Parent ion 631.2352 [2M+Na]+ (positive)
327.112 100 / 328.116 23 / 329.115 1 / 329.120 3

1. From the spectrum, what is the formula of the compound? C16H17FN2O3
2. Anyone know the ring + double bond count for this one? 9
3. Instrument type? Bruker timsTOF Pro 2
4. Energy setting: 40 eV
5. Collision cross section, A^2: 235.9
